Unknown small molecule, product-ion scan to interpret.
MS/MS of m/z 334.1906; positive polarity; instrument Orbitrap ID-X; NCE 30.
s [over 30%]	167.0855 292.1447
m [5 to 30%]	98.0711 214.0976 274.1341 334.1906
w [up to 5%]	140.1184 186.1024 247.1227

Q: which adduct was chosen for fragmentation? [M+H]+
Neutral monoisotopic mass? 333.1841
Elemental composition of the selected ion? C21H24N3O+
Main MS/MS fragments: 292.1447 C18H18N3O+, 274.1341 C18H16N3+, 214.0976 C12H12N3O+, 167.0855 C13H11+, 98.0711 C4H8N3+
m/z 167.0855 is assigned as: C13H11+
Losses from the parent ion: C3H6 (propene) to 292.1447
Which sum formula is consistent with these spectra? C21H23N3O
Q: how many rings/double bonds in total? 12
What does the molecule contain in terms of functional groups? amide; benzene ring; pyrazole
Tentative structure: c1ccccc1C(C(=O)Nc1cc(C)nn1C(C)C)c1ccccc1
